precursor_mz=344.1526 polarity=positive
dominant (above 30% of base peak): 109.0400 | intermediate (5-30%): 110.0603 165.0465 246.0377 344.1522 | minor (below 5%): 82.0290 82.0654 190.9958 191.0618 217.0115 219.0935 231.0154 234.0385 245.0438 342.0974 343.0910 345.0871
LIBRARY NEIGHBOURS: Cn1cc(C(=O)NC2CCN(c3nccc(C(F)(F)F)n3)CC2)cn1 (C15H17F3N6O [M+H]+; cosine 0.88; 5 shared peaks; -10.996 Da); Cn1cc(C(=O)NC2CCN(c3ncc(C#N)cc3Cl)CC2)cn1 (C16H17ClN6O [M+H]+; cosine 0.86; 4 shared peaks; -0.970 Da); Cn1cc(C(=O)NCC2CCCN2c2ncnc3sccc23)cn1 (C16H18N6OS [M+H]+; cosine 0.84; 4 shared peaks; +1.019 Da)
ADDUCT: [M+H]+
CANDIDATE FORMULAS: C17H18FN5O2 (+2.5 ppm), C16H22FNO6 (+6.4 ppm), C14H22FN5O2S (-7.3 ppm), C16H26ClN3OS (-9.3 ppm); 51 CHNOPSFCl formulas within 10 ppm
FORMULA: C17H18FN5O2
FRAGMENTS: 165.0465 C8H6FN2O+; 110.0603 C6H8NO+; 109.0400 C5H5N2O+
RDBE: 11
SMILES: Cn1cc(C(=O)NC2CCN(c3nc4c(F)cccc4o3)CC2)cn1
INSTRUMENT: Bruker timsTOF Pro 2
COLLISION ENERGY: 20/40/60 eV combined
CCS: 181.6
